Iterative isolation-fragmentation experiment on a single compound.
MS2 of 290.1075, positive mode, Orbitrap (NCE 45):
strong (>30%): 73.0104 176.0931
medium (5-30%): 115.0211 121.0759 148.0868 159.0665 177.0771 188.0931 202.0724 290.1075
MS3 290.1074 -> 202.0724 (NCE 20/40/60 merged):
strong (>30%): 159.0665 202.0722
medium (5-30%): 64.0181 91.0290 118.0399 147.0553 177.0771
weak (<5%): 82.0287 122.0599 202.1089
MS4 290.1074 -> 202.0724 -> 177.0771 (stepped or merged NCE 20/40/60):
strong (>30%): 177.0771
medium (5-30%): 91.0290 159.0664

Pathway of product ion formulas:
C13H16N5OS+ -(C4H8S)-> C9H8N5O+
adduct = [M+H]+
formula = C13H15N5OS
smiles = Cc1nc(-c2ccnc(NC(=O)CC3CSC3)c2)n[nH]1
